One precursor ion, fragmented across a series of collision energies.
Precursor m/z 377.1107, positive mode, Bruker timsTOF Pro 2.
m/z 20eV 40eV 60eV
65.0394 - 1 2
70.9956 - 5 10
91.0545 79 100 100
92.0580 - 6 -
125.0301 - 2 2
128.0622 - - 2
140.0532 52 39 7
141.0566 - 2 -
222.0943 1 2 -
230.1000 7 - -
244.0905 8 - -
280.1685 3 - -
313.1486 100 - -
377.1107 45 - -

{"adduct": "[M+H]+", "fragments": "140.0532 C7H10NS+, 91.0545 C7H7+", "formula": "C17H20N4O2S2", "smiles": "n1c(CS(=O)(=O)c2nnc(C)n2Cc2ccccc2)csc1CCC", "name": "4-benzyl-3-methyl-5-[(2-propyl-1,3-thiazol-4-yl)methanesulfonyl]-4H-1,2,4-triazole"}
